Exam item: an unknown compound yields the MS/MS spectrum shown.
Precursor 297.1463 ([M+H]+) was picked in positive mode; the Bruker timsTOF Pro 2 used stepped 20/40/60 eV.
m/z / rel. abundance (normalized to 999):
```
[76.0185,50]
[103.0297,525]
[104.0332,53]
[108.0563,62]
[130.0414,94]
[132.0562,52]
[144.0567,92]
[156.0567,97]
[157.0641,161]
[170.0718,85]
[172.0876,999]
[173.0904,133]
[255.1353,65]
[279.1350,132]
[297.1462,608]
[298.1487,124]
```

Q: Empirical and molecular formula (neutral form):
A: C15H16N6O
Q: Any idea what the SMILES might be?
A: CC(=O)Nc1ccn(C2CCN(c3ccc(C#N)cn3)C2)n1
Q: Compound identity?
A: N-{1-[1-(5-cyanopyridin-2-yl)pyrrolidin-3-yl]-1H-pyrazol-3-yl}acetamide
